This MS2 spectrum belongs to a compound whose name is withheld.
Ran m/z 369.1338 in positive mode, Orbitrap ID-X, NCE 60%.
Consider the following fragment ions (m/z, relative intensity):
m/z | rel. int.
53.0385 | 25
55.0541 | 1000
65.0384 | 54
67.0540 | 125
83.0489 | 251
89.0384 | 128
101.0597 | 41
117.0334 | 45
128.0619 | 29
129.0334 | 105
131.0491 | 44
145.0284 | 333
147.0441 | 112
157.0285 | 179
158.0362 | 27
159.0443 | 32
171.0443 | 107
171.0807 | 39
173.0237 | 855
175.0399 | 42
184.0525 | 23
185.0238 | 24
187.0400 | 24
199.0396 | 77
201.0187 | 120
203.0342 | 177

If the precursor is [M+H-H2O]+, then M = 369.1338 + 17.0033 = 386.1371 Da.
Formula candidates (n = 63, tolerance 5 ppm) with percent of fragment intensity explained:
C14H22N6O5S -0.4 ppm, 100%
C21H22O7 +1.4 ppm, 100%
C18H23FO8 -1.6 ppm, 94%
C19H24F2O4S +1.9 ppm, 100%
Parsimony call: C21H22O7 (+1.4 ppm, RDBE 11) beats C14H22N6O5S, which covers the fragments equally but needs more heteroatom kinds.
Which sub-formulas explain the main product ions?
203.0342 C11H7O4+, loss of C10H14O2
173.0237 C10H5O3+, loss of C11H16O3
157.0285 C10H5O2+, loss of C11H16O4
89.0384 C7H5+, loss of C14H16O6
83.0489 C5H7O+, loss of C16H14O5
67.0540 C5H7+, loss of C16H14O6
55.0541 C4H7+, loss of C17H14O6
What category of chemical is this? Coumarins and derivatives / Furanocoumarins
On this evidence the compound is Tomasin (C21H22O7), SMILES CC=C(C)C(=O)OC(COc1c2occc2cc2ccc(=O)oc12)C(C)(C)O.
